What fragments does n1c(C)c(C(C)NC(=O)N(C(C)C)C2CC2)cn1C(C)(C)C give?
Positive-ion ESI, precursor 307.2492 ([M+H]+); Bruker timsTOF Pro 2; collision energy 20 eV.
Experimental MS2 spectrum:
TALL (>30%): 169.134, 251.187 | MEDIUM (5-30%): 100.112, 109.076, 126.092, 143.118, 152.082, 307.251 | SHORT (<5%): 84.081
